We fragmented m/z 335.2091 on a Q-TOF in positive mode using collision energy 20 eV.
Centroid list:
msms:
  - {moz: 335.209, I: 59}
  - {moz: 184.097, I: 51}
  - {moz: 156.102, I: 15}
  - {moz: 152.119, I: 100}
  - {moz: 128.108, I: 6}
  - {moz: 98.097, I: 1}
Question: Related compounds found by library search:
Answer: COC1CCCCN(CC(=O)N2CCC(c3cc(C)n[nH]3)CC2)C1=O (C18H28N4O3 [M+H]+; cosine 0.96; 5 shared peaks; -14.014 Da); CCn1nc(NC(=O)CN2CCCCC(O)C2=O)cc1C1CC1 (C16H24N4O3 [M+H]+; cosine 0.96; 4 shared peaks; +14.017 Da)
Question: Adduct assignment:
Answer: [M+H]+
Question: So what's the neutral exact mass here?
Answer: 334.2005
Question: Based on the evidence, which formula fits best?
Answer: C17H26N4O3
Question: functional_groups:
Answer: amide; lactam; methoxy; pyrazole
Question: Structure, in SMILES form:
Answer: N1(CC(=O)Nc2cc(C3CC3)n(CC)n2)CCCCC(OC)C1=O
Question: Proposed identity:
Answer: N-(5-cyclopropyl-1-ethyl-1H-pyrazol-3-yl)-2-(3-methoxy-2-oxoazepan-1-yl)acetamide
